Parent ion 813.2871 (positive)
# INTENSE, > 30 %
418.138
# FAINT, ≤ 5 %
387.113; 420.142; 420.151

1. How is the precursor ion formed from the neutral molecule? [2M+Na]+
2. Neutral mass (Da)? 395.1481
3. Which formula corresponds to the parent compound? C21H21N3O5
4. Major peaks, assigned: 418.138 C21H21N3NaO5+
5. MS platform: Bruker timsTOF Pro 2
6. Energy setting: 20 eV
7. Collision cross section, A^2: 265.4
